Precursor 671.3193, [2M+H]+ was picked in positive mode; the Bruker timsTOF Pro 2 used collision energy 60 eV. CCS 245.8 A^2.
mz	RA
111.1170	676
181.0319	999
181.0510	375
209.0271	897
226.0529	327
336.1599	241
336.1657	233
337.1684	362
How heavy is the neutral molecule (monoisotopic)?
335.1555
Anyone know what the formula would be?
C18H25NO3S
What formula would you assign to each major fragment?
226.0529 C10H12NO3S+, 209.0271 C10H9O3S+, 181.0319 C9H9O2S+, 111.1170 C8H15+
Q: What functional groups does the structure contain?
amide; sulfone; benzene ring
Connectivity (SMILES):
CC1CCCC(C)C1NC(=O)C1CCS(=O)(=O)c2ccccc21
